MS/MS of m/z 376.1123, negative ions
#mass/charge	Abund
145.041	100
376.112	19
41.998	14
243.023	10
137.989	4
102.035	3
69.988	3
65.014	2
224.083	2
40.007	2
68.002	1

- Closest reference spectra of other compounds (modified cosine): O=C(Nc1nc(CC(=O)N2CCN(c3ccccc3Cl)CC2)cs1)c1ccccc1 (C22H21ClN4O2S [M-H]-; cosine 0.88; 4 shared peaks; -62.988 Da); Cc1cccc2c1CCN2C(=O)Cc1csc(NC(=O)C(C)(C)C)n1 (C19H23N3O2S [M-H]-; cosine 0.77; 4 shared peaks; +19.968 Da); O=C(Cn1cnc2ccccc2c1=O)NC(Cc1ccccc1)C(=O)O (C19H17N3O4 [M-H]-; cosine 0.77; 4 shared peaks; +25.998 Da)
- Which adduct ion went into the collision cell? [M-H]-
- What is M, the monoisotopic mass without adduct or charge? 377.1198
- Give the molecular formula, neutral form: C21H19N3O2S
- To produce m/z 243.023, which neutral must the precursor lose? C9H11N
- Inferred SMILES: O=C(Nc1nc(CC(=O)N2CCCc3ccccc32)cs1)c1ccccc1
- Which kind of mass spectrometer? Orbitrap ID-X, MSn scans merged into one pseudo-MS2
- Energy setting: stepped or merged NCE 20/40/45/60
